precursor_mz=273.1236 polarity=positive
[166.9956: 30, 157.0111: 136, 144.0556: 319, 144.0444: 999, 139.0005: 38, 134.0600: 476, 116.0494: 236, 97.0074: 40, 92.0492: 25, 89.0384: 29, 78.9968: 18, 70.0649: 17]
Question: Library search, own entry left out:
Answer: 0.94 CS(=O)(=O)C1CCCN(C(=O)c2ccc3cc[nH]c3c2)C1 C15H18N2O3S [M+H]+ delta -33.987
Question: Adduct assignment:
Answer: [M+H]+
Question: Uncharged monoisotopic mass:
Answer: 272.1161
Question: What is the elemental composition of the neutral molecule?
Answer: C15H16N2O3
Question: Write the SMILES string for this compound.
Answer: O=C(O)CC1CCCN1C(=O)c1ccc2cc[nH]c2c1
Question: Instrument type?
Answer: Orbitrap ID-X
Question: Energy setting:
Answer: NCE 60
